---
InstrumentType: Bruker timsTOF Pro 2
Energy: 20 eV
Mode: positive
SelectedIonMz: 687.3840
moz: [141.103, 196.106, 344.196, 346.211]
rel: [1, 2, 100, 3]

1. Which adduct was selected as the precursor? [2M+H]+
2. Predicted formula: C19H25N3O3
3. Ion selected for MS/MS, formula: C38H51N6O6+
4. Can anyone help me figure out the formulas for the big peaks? 344.196 C19H26N3O3+
5. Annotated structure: COc1cccc(C2CC2CNC(=O)N2CC(N3CCCC3=O)C2)c1
